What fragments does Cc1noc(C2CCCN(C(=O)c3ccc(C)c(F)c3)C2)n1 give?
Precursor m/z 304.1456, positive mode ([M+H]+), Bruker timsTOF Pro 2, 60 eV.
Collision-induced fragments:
83.030 22
89.040 3
109.046 100 C7H6F+
137.042 24
